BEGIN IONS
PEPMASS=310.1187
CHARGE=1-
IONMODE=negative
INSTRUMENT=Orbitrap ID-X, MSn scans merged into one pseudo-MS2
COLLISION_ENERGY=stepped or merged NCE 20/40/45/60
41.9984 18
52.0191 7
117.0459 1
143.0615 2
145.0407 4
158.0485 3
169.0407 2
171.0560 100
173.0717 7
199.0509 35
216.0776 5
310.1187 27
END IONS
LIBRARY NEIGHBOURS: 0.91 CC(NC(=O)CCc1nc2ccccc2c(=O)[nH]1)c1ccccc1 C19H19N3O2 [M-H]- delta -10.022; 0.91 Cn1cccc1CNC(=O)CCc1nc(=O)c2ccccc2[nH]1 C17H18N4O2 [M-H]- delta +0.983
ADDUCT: [M-H]-
NEUTRAL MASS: 311.1270
CANDIDATE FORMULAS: C12H17F4N3O2 (+0.9 ppm), C14H21ClF3NO (-1.3 ppm), C10H22FN5OS2 (+3.2 ppm), C17H17N3O3 (-3.3 ppm), C8H19FN7O3P (-3.6 ppm); 19 CHNOPSFCl formulas within 5 ppm
FORMULA: C17H17N3O3
FRAGMENTS: 199.0509 C11H7N2O2-, 171.0560 C10H7N2O-, 41.9984 CNO-
SMILES: O=C(CCc1nc(=O)c2ccccc2[nH]1)NCCc1ccco1
